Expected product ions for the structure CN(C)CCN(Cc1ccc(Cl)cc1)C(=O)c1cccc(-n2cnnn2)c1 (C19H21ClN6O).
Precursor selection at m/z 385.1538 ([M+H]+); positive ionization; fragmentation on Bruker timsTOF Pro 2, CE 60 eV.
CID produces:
**+++ [>30%]** 125.0157 [C7H6Cl+]
**++ [5-30%]** 89.0389 [C7H5+], 117.0452, 90.0340, 98.9998
**+ [<5%]** 145.0397
Collision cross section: 198.6
